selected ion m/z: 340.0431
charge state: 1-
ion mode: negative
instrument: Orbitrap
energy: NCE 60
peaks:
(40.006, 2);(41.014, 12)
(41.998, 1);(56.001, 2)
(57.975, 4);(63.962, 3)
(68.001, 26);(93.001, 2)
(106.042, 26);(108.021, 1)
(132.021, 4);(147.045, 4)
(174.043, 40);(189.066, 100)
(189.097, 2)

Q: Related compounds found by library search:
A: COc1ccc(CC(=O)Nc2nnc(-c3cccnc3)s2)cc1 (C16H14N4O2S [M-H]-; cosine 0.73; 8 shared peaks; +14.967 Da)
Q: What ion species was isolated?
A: [M-H]-
Q: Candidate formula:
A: C13H15N3O4S2
Q: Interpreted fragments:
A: 147.045 C9H7O2-
Q: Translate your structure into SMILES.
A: CCS(=O)(=O)c1nnc(NC(=O)Cc2ccc(OC)cc2)s1
